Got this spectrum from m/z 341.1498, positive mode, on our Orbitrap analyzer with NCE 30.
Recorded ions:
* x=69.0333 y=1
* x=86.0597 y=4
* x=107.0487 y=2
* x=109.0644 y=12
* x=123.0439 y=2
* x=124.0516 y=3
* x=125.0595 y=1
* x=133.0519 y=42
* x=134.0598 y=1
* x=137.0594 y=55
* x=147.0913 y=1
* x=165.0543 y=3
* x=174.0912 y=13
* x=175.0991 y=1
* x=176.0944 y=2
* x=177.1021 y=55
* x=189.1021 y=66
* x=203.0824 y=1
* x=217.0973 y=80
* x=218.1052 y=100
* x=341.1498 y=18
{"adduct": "[M+H]+", "formula": "C19H20N2O4", "smiles": "COc1ccc(OCC(=O)Nc2ccc(N3CCCC3=O)cc2)cc1"}
